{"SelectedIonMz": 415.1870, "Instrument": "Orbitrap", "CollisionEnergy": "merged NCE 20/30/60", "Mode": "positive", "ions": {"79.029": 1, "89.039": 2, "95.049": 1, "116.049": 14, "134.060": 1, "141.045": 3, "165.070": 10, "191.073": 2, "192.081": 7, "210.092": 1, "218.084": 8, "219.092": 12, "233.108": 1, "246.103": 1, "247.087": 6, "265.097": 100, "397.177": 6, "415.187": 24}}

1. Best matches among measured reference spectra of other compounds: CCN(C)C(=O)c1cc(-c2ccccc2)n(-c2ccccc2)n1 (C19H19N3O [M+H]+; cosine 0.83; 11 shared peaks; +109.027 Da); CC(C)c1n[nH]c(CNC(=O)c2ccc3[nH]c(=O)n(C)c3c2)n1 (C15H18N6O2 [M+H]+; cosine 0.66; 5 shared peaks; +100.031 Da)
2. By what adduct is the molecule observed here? [M+H]+
3. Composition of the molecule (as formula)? C23H22N6O2
4. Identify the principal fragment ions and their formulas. 247.087 C16H11N2O+, 219.092 C15H11N2+, 218.084 C15H10N2+
5. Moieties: amide, benzene ring, pyrazole
6. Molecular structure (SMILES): CN(C)C(=O)Cn1ccc(NC(=O)c2cc(-c3ccccc3)n(-c3ccccc3)n2)n1
